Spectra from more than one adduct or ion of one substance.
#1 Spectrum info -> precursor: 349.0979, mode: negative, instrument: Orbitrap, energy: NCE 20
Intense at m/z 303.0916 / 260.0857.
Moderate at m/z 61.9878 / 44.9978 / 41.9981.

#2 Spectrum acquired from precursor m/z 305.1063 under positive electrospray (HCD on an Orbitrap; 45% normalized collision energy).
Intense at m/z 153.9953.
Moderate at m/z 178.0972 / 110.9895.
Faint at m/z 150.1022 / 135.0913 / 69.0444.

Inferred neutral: 304.0997 from 349.0979 as [M+HCOO]-; 304.0990 from 305.1063 as [M+H]+
Formula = C14H16N4O2S
Fragments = from the [M+H]+ precursor, 178.0972 C9H12N3O+, 153.9953 C6H4NO2S+, 135.0913 C8H11N2+, 110.9895 C5H3OS+
Smiles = NC(=O)c1ccc(C(=O)N2CCC(c3ncc[nH]3)CC2)s1
